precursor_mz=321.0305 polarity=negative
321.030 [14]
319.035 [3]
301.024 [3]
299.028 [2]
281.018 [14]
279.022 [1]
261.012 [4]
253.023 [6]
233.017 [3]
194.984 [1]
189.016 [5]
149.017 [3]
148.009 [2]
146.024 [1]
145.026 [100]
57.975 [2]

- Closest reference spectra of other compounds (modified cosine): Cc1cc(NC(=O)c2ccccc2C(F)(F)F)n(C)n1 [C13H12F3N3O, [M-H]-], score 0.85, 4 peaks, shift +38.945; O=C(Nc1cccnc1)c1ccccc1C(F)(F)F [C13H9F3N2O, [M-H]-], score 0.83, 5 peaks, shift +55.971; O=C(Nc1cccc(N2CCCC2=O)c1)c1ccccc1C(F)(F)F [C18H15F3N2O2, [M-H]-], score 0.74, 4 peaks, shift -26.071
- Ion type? [M-H]-
- Which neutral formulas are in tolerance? C11H8FN6O3P (-0.5 ppm), C15H9F3N2OS (-3.1 ppm), C14H12Cl2N4O (-3.2 ppm), C7H17Cl2N4O4P (+4.1 ppm), C8H18O9S2 (-4.5 ppm); 54 CHNOPSFCl formulas within 5 ppm
- Molecular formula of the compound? C15H9F3N2OS
- Main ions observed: 301.024 C15H7F2N2OS-; 281.018 C15H6FN2OS-; 261.012 C15H5N2OS-; 145.026 C7H4F3-
- Annotation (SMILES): FC(F)(F)c1ccccc1C(=O)Nc1nc2ccccc2s1
- Instrument: Orbitrap ID-X
- Which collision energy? 45% (normalized)
